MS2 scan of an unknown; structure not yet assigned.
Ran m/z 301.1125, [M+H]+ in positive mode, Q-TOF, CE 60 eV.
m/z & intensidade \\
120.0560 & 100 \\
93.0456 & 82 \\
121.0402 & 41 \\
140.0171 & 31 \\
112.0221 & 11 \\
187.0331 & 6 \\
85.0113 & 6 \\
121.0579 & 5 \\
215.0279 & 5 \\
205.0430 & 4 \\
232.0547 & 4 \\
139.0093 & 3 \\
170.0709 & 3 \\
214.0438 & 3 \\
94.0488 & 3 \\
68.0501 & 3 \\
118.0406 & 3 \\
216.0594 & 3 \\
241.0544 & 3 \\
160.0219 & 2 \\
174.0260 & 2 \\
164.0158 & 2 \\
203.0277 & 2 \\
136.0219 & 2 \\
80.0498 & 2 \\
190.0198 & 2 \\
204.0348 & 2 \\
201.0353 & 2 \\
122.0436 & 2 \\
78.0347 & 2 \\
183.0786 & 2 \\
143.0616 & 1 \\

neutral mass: 300.1045
precursor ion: C15H17N4OS+
fragments: 93.0456 C5H5N2+
formula: C15H16N4OS
rdbe: 10
groups: thiophene, imidazole, pyrimidine
name: 5-methyl-2-{2-[1-(propan-2-yl)-1H-imidazol-5-yl]ethenyl}-1H,4H-thieno[2,3-d]pyrimidin-4-one
smiles: Cc1csc2[nH]c(C=Cc3cncn3C(C)C)nc(=O)c12
